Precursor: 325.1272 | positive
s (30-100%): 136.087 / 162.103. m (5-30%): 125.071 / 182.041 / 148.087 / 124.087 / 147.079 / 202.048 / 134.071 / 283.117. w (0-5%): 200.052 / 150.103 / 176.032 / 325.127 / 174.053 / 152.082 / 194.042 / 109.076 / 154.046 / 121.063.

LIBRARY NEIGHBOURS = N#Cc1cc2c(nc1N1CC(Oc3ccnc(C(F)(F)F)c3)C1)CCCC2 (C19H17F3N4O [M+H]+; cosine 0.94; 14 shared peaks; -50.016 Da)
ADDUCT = [M+H]+
NEUTRAL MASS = 324.1198
CANDIDATE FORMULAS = C15H15F3N4O (+0.4 ppm), C10H21FN6OS2 (-0.9 ppm), C12H22ClFN4OS (+3.8 ppm), C20H20O2S (+4.7 ppm); 27 CHNOPSFCl formulas within 5 ppm
FORMULA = C15H15F3N4O
FRAGMENTS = 182.041 C9H6F2NO+, 162.103 C9H12N3+, 148.087 C8H10N3+, 136.087 C7H10N3+, 124.087 C6H10N3+
RDBE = 9
GROUPS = pyridine, pyrimidine, trifluoromethyl
NAME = 5-ethyl-2-(3-{[2-(trifluoromethyl)pyridin-4-yl]oxy}azetidin-1-yl)pyrimidine
SMILES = CCc1cnc(N2CC(Oc3ccnc(C(F)(F)F)c3)C2)nc1
INSTRUMENT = Orbitrap ID-X
COLLISION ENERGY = NCE 45
